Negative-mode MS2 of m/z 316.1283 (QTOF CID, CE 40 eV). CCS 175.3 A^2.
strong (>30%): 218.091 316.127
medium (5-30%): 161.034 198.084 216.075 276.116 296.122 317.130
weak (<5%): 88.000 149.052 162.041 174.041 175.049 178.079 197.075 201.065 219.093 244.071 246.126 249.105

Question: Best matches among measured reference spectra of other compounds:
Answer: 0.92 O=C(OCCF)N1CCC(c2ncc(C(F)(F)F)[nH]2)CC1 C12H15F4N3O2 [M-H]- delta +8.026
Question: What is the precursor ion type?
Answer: [M-H]-
Question: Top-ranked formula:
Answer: C14H18F3N3O2
Question: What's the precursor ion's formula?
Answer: C14H17F3N3O2-
Question: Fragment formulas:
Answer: 218.091 C9H11F3N3-, 216.075 C9H9F3N3-, 161.034 C6H4F3N2-
Question: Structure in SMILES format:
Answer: N1(C(=O)OCC2CC2)CCC(c2ncc(C(F)(F)F)[nH]2)CC1
